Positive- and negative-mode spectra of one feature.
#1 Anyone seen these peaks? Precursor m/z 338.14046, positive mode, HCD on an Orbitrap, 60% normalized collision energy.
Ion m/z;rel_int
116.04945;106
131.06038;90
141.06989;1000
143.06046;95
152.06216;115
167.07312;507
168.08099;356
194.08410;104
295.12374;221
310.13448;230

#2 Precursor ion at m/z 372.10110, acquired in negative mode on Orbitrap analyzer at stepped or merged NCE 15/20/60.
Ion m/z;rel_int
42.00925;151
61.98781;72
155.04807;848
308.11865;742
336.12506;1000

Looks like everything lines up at 337.1332 from 338.14046 as [M+H]+, 337.1317 from 372.10110 as [M+Cl]- neutral.
1. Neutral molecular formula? C21H15N5
2. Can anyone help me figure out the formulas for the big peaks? from the [M+H]+ precursor, 152.06216 C12H8+; 116.04945 C8H6N+
3. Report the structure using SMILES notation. c1ccc(-c2ccc(-n3nnnc3-c3c[nH]c4ccccc34)cc2)cc1
4. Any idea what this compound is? 3-(1-[1,1'-biphenyl]-4-yl-1H-tetraazol-5-yl)-1H-indole
